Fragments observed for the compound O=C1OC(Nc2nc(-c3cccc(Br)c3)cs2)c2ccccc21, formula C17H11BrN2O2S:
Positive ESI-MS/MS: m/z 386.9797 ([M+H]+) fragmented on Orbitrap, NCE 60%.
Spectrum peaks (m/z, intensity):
# Product m/z	Height %	assignment
219.068	100
297.987	64
133.028	59	C8H5O2+
220.034	42
298.953	25
203.073	23
105.033	23	C7H5O+
263.040	22	C16H9NOS+
309.987	21
231.068	20
